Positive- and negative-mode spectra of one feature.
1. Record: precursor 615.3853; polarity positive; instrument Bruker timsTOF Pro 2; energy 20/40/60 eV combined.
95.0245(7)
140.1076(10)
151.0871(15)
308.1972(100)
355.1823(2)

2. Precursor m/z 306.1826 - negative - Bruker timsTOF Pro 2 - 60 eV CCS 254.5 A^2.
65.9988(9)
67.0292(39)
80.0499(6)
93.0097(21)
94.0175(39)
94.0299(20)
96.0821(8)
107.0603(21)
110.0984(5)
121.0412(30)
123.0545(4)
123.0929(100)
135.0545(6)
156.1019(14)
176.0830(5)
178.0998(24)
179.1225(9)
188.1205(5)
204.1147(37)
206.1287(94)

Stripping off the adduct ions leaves 307.1890 from 615.3853 as [2M+H]+, 307.1899 from 306.1826 as [M-H]-.
Formula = C16H25N3O3
Fragments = from the [M-H]- precursor, 206.1287 C11H16N3O-; 204.1147 C11H14N3O-; 123.0929 C7H11N2-; 94.0175 C4H2N2O-; 67.0292 C3H3N2-
Smiles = CC(C)(C)n1cc(C(=O)N2CCCCC2CCC(=O)O)cn1
